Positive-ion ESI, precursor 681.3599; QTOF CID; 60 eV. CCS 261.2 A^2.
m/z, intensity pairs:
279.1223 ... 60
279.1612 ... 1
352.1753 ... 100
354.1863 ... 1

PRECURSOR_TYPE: [2M+Na]+. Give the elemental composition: C17H23N5O2. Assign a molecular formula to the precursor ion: C34H46N10NaO4+. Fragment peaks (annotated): 352.1753 C17H23N5NaO2+; 279.1223 C14H16N4NaO+. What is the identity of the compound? 2-{3-hydroxy-1-[(1-phenyl-1H-1,2,4-triazol-5-yl)methyl]piperidin-3-yl}-N-methylacetamide. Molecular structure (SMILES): C(C(=O)NC)C1(O)CCCN(Cc2ncnn2-c2ccccc2)C1.
